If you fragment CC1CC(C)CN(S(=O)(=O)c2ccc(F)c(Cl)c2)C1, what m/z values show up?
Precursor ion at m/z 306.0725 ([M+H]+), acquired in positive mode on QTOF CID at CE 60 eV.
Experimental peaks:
70.0655 13 C4H8N+
74.0149 2 C6H2+
84.0814 5 C5H10N+
98.0970 100 C6H12N+
108.9846 8
112.1129 32 C7H14N+
128.9911 22 C6H3ClF+
156.9973 3
Collision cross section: 162.8
